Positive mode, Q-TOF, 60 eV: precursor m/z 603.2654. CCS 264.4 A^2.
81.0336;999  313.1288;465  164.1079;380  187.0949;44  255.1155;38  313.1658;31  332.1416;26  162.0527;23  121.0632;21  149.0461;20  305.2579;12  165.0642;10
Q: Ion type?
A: [2M+Na]+
Q: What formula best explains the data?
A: C14H18N4O3
Q: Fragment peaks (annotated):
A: 187.0949 C8H12N4Na+; 164.1079 C10H14NO+; 81.0336 C5H5O+
Q: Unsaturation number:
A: 8
Q: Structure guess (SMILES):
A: COC(=O)c1cn(C2CCN(Cc3ccco3)CC2)nn1
